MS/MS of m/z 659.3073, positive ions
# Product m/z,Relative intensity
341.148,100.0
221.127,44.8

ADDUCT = [2M+Na]+
NEUTRAL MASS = 318.1580
FORMULA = C17H22N2O4
GROUPS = amide; phenol; benzene ring; piperidine; morpholine
NAME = 2-[3-(morpholine-4-carbonyl)piperidine-1-carbonyl]phenol
SMILES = c1cccc(C(=O)N2CCCC(C(=O)N3CCOCC3)C2)c1O
INSTRUMENT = Bruker timsTOF Pro 2
COLLISION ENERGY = stepped 20/40/60 eV
CCS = 245.3
